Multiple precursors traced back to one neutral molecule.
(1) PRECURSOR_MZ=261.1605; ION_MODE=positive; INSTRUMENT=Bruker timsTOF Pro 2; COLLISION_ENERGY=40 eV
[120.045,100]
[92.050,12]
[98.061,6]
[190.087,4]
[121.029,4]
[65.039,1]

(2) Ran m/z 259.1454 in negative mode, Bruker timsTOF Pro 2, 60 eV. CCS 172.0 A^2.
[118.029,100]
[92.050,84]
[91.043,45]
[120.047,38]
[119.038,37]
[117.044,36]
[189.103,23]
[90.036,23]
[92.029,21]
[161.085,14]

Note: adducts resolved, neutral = 260.1532 from 261.1605 as [M+H]+, 260.1527 from 259.1454 as [M-H]-.
{"formula": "C15H20N2O2", "fragments": "from the [M-H]- precursor, 120.047 C7H6NO-, 119.038 C7H5NO-, 118.029 C7H4NO-, 92.050 C6H6N-, 91.043 C6H5N-", "smiles": "CCCC(=O)Nc1ccc(C(=O)N2CCCC2)cc1"}
